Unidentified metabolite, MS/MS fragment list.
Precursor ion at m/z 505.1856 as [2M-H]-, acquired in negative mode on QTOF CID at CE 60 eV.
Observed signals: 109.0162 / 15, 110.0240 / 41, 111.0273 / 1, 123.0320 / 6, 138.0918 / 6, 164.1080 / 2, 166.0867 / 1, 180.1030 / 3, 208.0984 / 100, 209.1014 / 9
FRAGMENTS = 208.0984 C11H14NO3-, 138.0918 C8H12NO-, 110.0240 C5H4NO2-
FORMULA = C12H15NO5
GROUPS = carboxylic acid; amide; furan
SMILES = N(CC1CCCOC1)C(=O)c1ccc(C(=O)O)o1
